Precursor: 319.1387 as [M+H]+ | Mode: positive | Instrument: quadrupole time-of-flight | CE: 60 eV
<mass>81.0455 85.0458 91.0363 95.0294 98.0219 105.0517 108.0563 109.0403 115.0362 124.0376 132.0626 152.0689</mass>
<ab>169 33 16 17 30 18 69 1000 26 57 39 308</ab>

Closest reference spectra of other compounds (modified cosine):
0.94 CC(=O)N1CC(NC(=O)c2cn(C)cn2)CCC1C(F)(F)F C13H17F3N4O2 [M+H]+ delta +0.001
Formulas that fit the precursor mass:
C12H22ClF3N2O2 (-2.4 ppm), C13H17F3N4O2 (+3.3 ppm), C15H24ClFN2S (-5.8 ppm); 45 CHNOPSFCl formulas within 10 ppm
Top-ranked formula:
C13H17F3N4O2
SMILES:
CC(=O)N1CC(NC(=O)c2c[nH]c(C)n2)CCC1C(F)(F)F
